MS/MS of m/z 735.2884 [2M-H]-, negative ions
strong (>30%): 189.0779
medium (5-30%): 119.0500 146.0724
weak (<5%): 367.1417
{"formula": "C19H20N4O4", "fragments": "189.0779 C9H9N4O-; 146.0724 C8H8N3-; 119.0500 C8H7O-", "smiles": "Cc1cc2ncc(C(=O)NC(C)c3ccc(OCC(=O)O)cc3)c(C)n2n1", "name": "2-{4-[1-({2,7-dimethylpyrazolo[1,5-a]pyrimidin-6-yl}formamido)ethyl]phenoxy}acetic acid", "instrument": "Bruker timsTOF Pro 2", "collision_energy": "60 eV", "ccs": "264.1"}
